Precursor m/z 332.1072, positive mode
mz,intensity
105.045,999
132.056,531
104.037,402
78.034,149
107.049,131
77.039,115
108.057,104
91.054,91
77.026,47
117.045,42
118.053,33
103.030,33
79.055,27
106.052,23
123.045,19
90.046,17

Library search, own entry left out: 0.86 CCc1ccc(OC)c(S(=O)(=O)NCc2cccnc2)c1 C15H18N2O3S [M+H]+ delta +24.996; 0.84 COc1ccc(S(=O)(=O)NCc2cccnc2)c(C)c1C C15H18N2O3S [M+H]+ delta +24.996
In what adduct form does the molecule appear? [M+H]+
Exact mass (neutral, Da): 331.0991
MolecularFormula: C16H17N3O3S
Precursor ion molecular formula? C16H18N3O3S+
Hallmark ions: 77.039 = phenyl
Q: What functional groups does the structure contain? nitrile, sulfonamide, benzene ring, pyridine
Structure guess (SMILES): CCOc1ccc(S(=O)(=O)NCc2cncc(C#N)c2)cc1C
What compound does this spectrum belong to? N-[(5-cyanopyridin-3-yl)methyl]-4-ethoxy-3-methylbenzene-1-sulfonamide
Instrument: Bruker timsTOF Pro 2
Collision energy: 60 eV
Collision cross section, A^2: 189.4
